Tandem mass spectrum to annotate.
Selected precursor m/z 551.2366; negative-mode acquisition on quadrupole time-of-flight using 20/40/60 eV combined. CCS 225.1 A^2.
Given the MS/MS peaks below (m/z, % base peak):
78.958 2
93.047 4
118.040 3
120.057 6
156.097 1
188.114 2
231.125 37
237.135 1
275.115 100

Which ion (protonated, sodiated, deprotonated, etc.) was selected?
[2M-H]-
Candidate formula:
C13H16N4O3
What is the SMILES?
CCCCC(NC(=O)c1cnc2cccnn12)C(=O)O
